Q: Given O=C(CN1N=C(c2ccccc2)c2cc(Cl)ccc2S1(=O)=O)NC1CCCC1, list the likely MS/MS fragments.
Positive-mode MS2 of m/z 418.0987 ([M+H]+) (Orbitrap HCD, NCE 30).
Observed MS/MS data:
418.098 <6>, 350.035 <15>, 333.009 <2>, 305.014 <100>, 293.014 <10>, 287.004 <3>, 278.003 <5>, 262.993 <3>, 241.053 <2>, 206.084 <9>, 205.076 <5>, 98.096 <3>, 86.096 <2>
